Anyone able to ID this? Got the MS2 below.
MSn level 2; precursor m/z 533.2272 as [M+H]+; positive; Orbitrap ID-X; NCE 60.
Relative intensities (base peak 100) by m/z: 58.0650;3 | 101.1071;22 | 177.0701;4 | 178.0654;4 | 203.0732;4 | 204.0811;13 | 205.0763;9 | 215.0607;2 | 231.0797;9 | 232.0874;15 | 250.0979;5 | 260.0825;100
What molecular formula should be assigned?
C29H27F3N6O
Which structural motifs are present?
amide; tertiary amine; benzene ring; pyridine; piperazine; pyrazole; trifluoromethyl
SMILES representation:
Cc1ccc(C(=O)Nc2ccc(CN3CCN(C)CC3)c(C(F)(F)F)c2)cc1C#Cc1cnc2[nH]ncc2c1
